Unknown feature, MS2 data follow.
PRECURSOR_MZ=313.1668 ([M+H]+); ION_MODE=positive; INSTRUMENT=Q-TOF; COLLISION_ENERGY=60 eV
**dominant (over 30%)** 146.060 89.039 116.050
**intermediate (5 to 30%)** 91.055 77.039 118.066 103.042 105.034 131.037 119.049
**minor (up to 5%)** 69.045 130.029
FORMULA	C17H20N4O2
NAME	4-{[(4R)-2-(1H-imidazol-2-yl)-4-methoxypyrrolidin-1-yl]methyl}-2-methoxybenzonitrile
SMILES	COc1cc(CN2CC(OC)CC2c2ncc[nH]2)ccc1C#N
